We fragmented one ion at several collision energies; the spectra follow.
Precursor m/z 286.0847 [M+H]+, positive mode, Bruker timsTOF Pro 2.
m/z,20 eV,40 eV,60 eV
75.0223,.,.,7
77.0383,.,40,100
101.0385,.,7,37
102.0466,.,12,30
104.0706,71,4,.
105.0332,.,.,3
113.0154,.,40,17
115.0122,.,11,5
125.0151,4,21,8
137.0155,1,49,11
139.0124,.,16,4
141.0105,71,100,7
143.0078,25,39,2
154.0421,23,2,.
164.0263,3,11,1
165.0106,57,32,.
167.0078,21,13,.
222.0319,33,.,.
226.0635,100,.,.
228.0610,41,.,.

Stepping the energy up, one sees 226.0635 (C11H13ClNO2+) lose its lead to 77.0383 (C6H5+).
Neutral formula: C13H16ClNO4. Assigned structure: c1cccc(C(CC(=O)O)NC(=O)COCC)c1Cl.
